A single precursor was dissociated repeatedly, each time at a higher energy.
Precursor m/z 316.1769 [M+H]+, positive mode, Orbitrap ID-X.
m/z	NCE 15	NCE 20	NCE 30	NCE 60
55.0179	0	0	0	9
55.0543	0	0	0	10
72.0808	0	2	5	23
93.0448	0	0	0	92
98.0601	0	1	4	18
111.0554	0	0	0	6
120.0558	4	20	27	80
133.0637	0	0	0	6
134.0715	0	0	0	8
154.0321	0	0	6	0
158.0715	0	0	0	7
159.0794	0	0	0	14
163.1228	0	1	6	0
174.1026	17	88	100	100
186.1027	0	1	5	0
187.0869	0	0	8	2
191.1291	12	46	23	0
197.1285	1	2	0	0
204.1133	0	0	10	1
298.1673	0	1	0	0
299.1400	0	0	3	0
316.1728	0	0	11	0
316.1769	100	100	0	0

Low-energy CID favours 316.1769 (C16H22N5O2+), whereas high-energy CID favours 174.1026 (C10H12N3+).
1. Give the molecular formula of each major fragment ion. 191.1291 C10H15N4+, 174.1026 C10H12N3+, 120.0558 C6H6N3+, 98.0601 C5H8NO+, 93.0448 C5H5N2+, 72.0808 C4H10N+
2. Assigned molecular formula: C16H21N5O2
3. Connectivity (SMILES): C1(=O)CCCC(C(=O)NC(c2nnc3ccccn23)C(C)C)N1
